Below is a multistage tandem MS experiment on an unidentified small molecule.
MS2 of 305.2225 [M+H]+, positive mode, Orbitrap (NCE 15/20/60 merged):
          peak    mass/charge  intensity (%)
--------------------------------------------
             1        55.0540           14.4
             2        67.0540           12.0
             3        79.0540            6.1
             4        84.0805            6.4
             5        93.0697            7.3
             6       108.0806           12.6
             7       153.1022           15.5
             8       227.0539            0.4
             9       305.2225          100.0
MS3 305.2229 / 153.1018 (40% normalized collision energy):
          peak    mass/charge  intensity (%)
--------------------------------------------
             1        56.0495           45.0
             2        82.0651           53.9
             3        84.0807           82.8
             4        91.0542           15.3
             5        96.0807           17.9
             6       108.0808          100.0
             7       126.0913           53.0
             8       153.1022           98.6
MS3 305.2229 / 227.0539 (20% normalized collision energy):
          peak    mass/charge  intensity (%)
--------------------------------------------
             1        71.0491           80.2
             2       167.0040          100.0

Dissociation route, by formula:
C18H29N2O2+, minus C10H16O gives C8H13N2O+
Identify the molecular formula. C18H28N2O2. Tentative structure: O=C(CCC1CCCCCC1)N1CCC(c2cnco2)CC1.
